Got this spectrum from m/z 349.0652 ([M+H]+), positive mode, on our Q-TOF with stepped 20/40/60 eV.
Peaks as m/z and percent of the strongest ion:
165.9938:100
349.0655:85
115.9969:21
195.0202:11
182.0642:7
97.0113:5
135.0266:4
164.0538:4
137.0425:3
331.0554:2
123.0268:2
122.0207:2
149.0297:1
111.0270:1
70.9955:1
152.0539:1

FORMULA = C14H15F3N2OS2
RDBE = 7
SMILES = OCC1CN(Cc2cnc(C(F)(F)F)s2)CC1c1ccsc1
